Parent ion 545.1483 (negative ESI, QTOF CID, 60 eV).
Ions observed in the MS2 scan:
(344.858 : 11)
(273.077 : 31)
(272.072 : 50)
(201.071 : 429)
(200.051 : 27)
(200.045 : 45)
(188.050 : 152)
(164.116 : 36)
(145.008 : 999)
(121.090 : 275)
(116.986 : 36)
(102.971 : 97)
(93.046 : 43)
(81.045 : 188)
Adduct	[2M-H]-
Neutral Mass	273.0783
Formula	C10H15N3O4S
Smiles	CCN(C1(C(=O)O)CC1)S(=O)(=O)c1cnn(C)c1
